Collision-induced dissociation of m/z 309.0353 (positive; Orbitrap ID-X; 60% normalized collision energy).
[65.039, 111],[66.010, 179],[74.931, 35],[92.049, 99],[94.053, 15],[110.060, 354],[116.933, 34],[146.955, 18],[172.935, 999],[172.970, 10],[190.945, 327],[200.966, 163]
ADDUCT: [M+H]+
NEUTRAL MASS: 308.0273
FORMULA: C12H13BrN4O
FRAGMENTS: 200.966 C6H6BrN2O+; 172.935 C4H2BrN2O+; 92.049 C6H6N+
SMILES: CCn1ncc(Br)c1C(=O)NCc1ccccn1
